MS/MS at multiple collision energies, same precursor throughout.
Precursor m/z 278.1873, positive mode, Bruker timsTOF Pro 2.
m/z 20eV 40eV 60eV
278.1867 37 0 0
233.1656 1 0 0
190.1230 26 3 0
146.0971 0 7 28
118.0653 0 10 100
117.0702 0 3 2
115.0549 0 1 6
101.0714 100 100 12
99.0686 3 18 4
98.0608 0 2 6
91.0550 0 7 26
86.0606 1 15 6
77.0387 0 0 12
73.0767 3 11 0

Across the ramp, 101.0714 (C4H9N2O+) is the base peak at the low end and 118.0653 (C8H8N+) at the high end.
{"adduct": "[M+H]+", "fragments": "190.1230 C12H16NO+, 146.0971 C10H12N+, 118.0653 C8H8N+, 101.0714 C4H9N2O+, 99.0686 C5H9NO+, 91.0550 C7H7+, 86.0606 C4H8NO+, 77.0387 C6H5+", "formula": "C15H23N3O2", "smiles": "CN(CC(N)=O)CC1OCCN(C)C1c1ccccc1"}
